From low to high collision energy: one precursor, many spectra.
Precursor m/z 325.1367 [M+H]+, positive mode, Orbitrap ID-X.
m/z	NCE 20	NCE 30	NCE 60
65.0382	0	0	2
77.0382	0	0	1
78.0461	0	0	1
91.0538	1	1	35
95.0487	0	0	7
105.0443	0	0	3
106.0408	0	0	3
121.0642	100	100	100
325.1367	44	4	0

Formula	C19H20N2OS
Smiles	COc1ccccc1CSc1nc2c(cc1C#N)CCCCC2
